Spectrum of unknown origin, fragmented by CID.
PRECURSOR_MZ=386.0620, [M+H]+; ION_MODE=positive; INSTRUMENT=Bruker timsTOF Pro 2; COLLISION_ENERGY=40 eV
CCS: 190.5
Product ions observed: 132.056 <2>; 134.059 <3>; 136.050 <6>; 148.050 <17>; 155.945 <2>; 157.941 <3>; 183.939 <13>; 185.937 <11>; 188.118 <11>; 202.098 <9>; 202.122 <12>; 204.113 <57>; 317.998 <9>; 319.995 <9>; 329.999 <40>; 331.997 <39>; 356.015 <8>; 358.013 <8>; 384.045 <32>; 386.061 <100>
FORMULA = C17H16BrN5O
GROUPS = pyridine, piperidine, aryl bromide
SMILES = Brc1cncc(-c2nc(-c3ccc(N4CCCCC4)nc3)no2)c1
NAME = 5-[5-(5-bromopyridin-3-yl)-1,2,4-oxadiazol-3-yl]-2-(piperidin-1-yl)pyridine
